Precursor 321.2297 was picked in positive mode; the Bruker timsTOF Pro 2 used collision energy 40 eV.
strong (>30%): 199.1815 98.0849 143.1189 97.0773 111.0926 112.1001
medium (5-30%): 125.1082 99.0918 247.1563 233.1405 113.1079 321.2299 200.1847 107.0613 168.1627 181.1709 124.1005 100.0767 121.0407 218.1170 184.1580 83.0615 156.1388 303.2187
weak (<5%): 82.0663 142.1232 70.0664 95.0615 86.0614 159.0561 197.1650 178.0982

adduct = [M+H]+
formula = C17H28N4O2
smiles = CC(C)(C)C(O)CN1CCN(CC(=O)Nc2cccnc2)CC1
name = 2-[4-(2-hydroxy-3,3-dimethylbutyl)piperazin-1-yl]-N-(pyridin-3-yl)acetamide
